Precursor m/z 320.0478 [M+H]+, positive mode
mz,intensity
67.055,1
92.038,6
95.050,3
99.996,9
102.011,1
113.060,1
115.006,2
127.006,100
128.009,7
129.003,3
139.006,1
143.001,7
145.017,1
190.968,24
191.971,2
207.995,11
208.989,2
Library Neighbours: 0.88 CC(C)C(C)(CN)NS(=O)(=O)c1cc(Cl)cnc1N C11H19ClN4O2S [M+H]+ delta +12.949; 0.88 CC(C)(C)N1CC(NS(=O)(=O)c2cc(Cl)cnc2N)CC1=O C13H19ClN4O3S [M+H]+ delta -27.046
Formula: C11H14ClN3O4S
Precursor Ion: C11H15ClN3O4S+
Fragments: 207.995 C5H7ClN3O2S+, 190.968 C5H4ClN2O2S+, 92.038 C5H4N2+
Groups: carboxylic acid; sulfonamide; pyridine; aryl chloride
Smiles: CC(NS(=O)(=O)c1cc(Cl)cnc1N)(C(=O)O)C1CC1
Instrument: Bruker timsTOF Pro 2
Collision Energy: 40 eV
